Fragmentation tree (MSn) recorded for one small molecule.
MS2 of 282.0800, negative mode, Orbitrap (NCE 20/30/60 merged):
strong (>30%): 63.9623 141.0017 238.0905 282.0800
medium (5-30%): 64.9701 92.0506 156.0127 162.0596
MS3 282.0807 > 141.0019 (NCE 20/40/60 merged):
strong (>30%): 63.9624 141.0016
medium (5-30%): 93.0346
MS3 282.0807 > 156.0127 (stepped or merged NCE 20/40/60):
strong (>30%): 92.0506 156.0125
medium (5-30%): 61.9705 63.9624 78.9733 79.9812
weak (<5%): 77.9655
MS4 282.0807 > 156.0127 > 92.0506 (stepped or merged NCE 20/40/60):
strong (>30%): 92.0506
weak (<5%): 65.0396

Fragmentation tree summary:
C13H16NO4S- -(C7H11NO2)-> C6H5O2S-
C13H16NO4S- -(C7H10O2)-> C6H6NO2S- -(O2S)-> C6H6N-
Adduct	[M-H]-
Formula	C13H17NO4S
Smiles	O=C(O)CC1CCCN(S(=O)(=O)c2ccccc2)C1
